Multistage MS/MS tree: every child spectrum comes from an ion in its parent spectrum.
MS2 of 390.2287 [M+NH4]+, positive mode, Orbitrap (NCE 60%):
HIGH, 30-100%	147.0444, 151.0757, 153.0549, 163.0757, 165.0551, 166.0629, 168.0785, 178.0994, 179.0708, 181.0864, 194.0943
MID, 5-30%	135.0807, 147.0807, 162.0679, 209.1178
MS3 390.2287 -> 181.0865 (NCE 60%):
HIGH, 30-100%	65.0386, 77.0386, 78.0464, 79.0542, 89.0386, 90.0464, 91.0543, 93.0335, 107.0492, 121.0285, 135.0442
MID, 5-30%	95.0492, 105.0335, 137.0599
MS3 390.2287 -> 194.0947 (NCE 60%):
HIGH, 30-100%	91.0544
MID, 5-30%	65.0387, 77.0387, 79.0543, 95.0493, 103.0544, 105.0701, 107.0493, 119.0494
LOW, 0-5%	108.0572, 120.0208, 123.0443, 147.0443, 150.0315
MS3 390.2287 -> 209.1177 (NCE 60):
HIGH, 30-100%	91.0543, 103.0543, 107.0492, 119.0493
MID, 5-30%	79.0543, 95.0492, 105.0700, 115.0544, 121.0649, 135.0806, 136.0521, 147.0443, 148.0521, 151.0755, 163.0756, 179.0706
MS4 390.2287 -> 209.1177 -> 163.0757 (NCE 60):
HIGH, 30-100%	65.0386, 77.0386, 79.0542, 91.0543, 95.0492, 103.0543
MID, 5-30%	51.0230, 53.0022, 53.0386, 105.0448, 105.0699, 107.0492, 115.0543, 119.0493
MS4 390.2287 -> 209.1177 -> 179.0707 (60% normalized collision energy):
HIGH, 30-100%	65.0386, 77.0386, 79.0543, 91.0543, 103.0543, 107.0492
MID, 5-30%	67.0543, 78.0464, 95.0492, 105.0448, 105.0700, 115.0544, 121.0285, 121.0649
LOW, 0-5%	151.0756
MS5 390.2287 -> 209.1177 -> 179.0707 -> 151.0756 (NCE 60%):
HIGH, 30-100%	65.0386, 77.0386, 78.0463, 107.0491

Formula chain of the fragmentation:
C22H32NO5+ -(C12H19NO2)-> C10H13O3+
C22H32NO5+ -(C11H18NO2)-> C11H14O3+
C22H32NO5+ -(C10H15NO2)-> C12H17O3+ -(C2H6O)-> C10H11O2+
C22H32NO5+ -(C10H15NO2)-> C12H17O3+ -(C2H6)-> C10H11O3+ -(CO)-> C9H11O2+
Formula	C22H28O5
Smiles	C=CCc1ccc(OC(C)Cc2cc(OC)c(OC)c(OC)c2)c(OC)c1
